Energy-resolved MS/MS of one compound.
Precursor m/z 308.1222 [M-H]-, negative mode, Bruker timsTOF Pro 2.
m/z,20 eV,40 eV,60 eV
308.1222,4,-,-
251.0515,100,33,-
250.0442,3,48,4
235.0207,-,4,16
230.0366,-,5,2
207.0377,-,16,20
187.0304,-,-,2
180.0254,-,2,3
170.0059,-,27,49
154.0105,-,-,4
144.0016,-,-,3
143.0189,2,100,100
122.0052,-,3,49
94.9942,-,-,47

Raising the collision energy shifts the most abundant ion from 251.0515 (C11H7F2N3O2-) to 143.0189 (C6H3F2NO-).
Question: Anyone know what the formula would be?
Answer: C15H17F2N3O2
Question: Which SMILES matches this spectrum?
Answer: Cn1cc(C(=O)Nc2cc(F)c(OC(C)(C)C)c(F)c2)cn1
Question: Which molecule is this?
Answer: N-[4-(tert-butoxy)-3,5-difluorophenyl]-1-methyl-1H-pyrazole-4-carboxamide
